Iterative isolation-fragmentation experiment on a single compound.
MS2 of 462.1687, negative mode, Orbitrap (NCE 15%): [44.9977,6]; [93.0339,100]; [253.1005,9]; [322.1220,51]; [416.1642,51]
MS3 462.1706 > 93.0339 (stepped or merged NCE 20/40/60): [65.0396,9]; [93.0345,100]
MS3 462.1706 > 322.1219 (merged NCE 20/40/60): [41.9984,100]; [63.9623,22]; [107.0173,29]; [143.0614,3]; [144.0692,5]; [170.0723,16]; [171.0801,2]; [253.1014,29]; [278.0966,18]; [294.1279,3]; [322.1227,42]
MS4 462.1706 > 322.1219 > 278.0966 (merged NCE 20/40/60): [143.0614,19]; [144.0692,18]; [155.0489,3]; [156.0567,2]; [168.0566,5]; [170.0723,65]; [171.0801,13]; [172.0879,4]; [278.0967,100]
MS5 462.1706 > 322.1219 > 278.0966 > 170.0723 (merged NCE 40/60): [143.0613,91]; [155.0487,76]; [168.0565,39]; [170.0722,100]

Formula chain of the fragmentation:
C22H28N3O6S- -(C16H23N3O5S)-> C6H5O-
C22H28N3O6S- -(C7H8O3)-> C15H20N3O3S- -(C2H4O)-> C13H16N3O2S- -(C3H8O2S)-> C10H8N3-
Question: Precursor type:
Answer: [M+HCOO]-
Question: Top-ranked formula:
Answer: C21H27N3O4S
Question: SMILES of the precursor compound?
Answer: CCCS(=O)(=O)N1CCc2ccc(NC(=O)NCCOc3ccccc3)cc2C1
